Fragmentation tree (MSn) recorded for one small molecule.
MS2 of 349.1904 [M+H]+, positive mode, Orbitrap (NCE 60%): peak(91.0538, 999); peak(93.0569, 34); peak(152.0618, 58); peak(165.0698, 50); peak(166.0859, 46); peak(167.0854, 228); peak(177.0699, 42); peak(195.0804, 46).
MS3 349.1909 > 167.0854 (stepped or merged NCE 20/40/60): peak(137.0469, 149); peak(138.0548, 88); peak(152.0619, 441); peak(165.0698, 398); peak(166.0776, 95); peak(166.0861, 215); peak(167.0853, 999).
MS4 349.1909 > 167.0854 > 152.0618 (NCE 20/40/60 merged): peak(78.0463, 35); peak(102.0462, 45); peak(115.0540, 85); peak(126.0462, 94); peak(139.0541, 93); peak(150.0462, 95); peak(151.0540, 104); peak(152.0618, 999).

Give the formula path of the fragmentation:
C22H25N2O2+ -(C9H14N2O2)-> C13H11+ -(CH3)-> C12H8+
Candidate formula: C22H24N2O2. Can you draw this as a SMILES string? CCOc1cccc(CNCc2ccccn2)c1OCc1ccccc1. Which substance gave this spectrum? 1-[2-(benzyloxy)-3-ethoxyphenyl]-N-(pyridin-2-ylmethyl)methanamine.
